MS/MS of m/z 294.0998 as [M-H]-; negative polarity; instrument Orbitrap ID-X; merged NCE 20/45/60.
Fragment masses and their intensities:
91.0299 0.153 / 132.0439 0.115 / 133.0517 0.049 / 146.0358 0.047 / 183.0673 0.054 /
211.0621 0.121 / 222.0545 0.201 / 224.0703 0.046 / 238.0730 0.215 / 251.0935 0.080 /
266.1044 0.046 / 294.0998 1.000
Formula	C15H13N5O2
Fragments	238.0730 C12H8N5O-, 222.0545 C12H6N4O-, 91.0299 C5H3N2-
Smiles	CC1Oc2ccc(Nc3ncnc4[nH]ccc34)cc2NC1=O
Name	2-methyl-6-({7H-pyrrolo[2,3-d]pyrimidin-4-yl}amino)-3,4-dihydro-2H-1,4-benzoxazin-3-one
